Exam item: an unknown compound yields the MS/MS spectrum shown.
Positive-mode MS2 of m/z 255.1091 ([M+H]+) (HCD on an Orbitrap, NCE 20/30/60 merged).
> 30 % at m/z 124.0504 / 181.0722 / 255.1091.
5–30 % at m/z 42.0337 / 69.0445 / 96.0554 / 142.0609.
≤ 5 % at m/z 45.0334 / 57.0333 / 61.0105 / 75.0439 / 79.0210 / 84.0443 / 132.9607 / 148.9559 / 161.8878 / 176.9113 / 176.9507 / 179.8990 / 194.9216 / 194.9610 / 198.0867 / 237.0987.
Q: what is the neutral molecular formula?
C10H14N4O4
Translate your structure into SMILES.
Cn1c(=O)c2c(ncn2CC(O)CO)n(C)c1=O
What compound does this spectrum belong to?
dyphylline
Where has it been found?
Haplophyllum tuberculatum, Haplophyllum patavinum
